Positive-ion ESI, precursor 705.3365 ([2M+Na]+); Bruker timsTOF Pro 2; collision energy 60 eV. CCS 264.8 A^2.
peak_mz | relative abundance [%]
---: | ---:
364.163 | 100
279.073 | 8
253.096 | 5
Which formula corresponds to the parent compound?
C19H23N3O3
Annotated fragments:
364.163 C19H23N3NaO3+; 279.073 C14H12N2NaO3+; 253.096 C13H14N2NaO2+
Groups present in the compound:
amide, urea, benzene ring, furan
What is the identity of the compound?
3-({[(cyclobutylmethyl)carbamoyl]amino}methyl)-N-[(furan-2-yl)methyl]benzamide
Please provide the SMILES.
O=C(NCc1cccc(C(=O)NCc2ccco2)c1)NCC1CCC1
